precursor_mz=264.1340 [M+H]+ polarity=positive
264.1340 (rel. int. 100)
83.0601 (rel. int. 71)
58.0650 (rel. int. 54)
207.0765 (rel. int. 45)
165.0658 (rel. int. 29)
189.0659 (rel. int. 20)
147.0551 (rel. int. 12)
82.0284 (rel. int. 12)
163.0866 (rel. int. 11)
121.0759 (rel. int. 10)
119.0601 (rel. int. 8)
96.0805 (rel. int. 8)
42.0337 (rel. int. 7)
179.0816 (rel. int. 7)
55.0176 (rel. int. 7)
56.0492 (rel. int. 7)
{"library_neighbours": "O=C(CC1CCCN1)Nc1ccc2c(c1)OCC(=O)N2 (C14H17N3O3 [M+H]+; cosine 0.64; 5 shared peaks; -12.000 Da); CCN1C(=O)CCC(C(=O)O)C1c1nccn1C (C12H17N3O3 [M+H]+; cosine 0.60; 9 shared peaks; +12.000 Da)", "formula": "C13H17N3O3", "smiles": "Cn1nccc1C1C(C(=O)O)CCC(=O)N1C1CC1", "instrument": "Orbitrap ID-X", "collision_energy": "NCE 20/30/60 merged"}
